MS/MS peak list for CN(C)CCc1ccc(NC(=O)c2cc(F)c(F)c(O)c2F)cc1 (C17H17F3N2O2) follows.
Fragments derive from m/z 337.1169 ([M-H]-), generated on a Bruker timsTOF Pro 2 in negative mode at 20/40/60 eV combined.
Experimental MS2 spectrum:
**dominant (>30%)** 147.0065 337.1173
**intermediate (5-30%)** 127.0006 145.9988 211.0442 258.0380 259.0451 279.0517
**minor (<5%)** 99.0054 128.0090 230.0421
